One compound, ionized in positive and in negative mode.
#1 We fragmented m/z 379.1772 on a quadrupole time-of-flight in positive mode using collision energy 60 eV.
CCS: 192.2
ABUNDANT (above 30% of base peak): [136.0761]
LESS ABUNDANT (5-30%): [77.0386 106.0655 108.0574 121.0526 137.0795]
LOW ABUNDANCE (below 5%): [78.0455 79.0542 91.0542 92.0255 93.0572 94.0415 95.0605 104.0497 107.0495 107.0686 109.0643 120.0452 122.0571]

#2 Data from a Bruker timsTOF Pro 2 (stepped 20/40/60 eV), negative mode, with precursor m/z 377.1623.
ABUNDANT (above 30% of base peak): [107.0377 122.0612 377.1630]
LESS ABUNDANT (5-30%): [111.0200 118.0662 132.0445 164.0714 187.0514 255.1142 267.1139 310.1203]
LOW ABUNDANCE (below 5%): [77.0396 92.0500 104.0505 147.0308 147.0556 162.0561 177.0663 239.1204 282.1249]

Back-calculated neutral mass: 378.1699 from 379.1772 as [M+H]+; 378.1696 from 377.1623 as [M-H]-.
Formula: C21H22N4O3
Fragments: from the [M+H]+ precursor, 136.0761 C8H10NO+; 108.0574 C5H6N3+; 106.0655 C7H8N+; 93.0572 C6H7N+; 77.0386 C6H5+
Smiles: COc1cccc(NC(=O)CN(Cc2nc(C3CC3)no2)c2ccccc2)c1
